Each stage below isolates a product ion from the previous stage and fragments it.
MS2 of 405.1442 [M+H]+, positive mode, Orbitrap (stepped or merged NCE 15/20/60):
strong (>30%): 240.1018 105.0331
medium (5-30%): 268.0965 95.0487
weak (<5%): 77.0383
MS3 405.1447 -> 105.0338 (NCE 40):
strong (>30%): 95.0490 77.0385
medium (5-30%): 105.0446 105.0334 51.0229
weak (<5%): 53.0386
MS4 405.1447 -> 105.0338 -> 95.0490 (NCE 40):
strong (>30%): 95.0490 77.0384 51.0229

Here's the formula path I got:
C23H21N2O5+ -(C16H16N2O4)-> C7H5O+
Question: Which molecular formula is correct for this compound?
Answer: C23H20N2O5
Question: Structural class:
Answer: Organic acids and derivatives > Carboxylic acids and derivatives > Amino acids, peptides, and analogues
Question: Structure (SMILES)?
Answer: O=C(O)c1ccc(NC(=O)C(Cc2ccc(O)cc2)NC(=O)c2ccccc2)cc1
Question: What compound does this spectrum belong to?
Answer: bentiromide
